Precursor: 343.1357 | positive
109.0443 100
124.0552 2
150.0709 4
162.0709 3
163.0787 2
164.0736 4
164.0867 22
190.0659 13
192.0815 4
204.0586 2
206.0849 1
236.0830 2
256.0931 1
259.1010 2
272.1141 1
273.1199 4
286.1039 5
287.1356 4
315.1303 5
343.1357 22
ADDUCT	[M+H]+
FORMULA	C18H16F2N4O
PRECURSOR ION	C18H17F2N4O+
FRAGMENTS	109.0443 C7H6F+
RDBE	12
GROUPS	amide, benzene ring, aryl fluoride
SMILES	Cc1ccc(F)cc1-n1nnc(C(=O)NCc2ccccc2F)c1C
INSTRUMENT	Orbitrap ID-X
COLLISION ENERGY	NCE 20
